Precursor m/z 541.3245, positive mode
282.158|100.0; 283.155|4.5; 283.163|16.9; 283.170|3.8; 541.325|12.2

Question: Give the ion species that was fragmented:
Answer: [2M+Na]+
Question: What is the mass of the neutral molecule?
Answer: 259.1685
Question: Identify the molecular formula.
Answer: C15H21N3O
Question: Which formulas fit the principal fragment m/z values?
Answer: 282.158 C15H21N3NaO+
Question: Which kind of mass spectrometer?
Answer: Bruker timsTOF Pro 2
Question: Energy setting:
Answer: 20 eV
Question: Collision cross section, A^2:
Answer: 247.8
